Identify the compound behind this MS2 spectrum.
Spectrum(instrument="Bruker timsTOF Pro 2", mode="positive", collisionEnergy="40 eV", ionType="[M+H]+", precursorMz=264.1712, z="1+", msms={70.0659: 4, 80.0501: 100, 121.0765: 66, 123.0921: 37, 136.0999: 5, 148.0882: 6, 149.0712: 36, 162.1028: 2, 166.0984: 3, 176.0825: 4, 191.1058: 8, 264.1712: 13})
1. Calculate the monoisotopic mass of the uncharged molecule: 263.1634
2. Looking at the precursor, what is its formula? C14H22N3O2+
3. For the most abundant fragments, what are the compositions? 123.0921 C7H11N2+; 121.0765 C7H9N2+; 80.0501 C5H6N+
4. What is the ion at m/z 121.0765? C7H9N2+
5. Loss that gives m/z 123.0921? C7H11NO2
6. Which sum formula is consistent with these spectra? C14H21N3O2
7. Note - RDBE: 6
8. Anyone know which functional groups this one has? amide
9. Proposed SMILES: Cc1nc(C)c(C(=O)NC2COCC2(C)C)nc1C
